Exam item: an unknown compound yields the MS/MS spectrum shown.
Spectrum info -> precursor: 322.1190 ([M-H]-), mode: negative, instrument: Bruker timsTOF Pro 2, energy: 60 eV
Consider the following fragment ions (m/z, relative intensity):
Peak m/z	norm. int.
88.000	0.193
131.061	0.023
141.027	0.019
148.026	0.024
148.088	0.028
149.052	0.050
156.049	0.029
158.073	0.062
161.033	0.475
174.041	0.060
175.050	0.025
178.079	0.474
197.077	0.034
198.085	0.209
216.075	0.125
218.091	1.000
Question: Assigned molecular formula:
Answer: C13H17F4N3O2
Question: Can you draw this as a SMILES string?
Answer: FC(F)(F)c1cnc(C2CCN(C(=O)OCCCF)CC2)[nH]1
